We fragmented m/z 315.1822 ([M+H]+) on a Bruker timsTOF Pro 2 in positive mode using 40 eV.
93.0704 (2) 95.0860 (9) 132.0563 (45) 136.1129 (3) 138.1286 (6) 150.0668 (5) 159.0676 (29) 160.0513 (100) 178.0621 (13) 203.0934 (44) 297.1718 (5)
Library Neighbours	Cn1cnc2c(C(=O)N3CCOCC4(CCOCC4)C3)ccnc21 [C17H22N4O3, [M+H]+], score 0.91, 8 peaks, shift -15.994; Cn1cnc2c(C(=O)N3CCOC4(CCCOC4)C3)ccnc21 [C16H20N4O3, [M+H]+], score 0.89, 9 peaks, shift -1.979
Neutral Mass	314.1743
Formula	C17H22N4O2
Fragments	203.0934 C10H11N4O+, 160.0513 C8H6N3O+, 159.0676 C8H7N4+, 132.0563 C7H6N3+, 95.0860 C7H11+
Rdbe	9
Name	4-{3-methyl-3H-imidazo[4,5-b]pyridine-7-carbonyl}-1-oxa-4-azaspiro[5.5]undecane
Smiles	C1CCCCC12CN(C(=O)c1ccnc3c1ncn3C)CCO2
